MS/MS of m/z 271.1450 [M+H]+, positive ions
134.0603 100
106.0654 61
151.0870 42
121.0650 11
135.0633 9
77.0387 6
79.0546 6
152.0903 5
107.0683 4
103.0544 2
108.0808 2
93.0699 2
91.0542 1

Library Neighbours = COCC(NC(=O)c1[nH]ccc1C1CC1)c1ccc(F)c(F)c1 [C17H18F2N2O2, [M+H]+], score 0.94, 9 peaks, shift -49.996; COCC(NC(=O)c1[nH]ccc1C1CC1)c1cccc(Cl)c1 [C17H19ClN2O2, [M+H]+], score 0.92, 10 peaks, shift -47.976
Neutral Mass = 270.1368
Candidate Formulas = C16H18N2O2 (+3.3 ppm), C10H20F2N2O4 (-5.1 ppm), C8H22N4O4S (+5.7 ppm); 19 CHNOPSFCl formulas within 10 ppm
Formula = C16H18N2O2
Groups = amide; pyridine; furan
Smiles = c1coc2c1C(NC(=O)c1ccc(C)nc1C)CCC2
Instrument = Bruker timsTOF Pro 2
Collision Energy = 40 eV
Ccs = 170.9
